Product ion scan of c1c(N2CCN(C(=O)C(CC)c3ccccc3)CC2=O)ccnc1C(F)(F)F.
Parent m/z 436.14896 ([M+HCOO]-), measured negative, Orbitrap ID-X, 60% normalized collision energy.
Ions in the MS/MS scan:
strong (>30%): 44.99764 161.03226 187.04785
medium (5-30%): 41.99800 [CNO-] 160.03708 172.03953 201.07849 244.06928
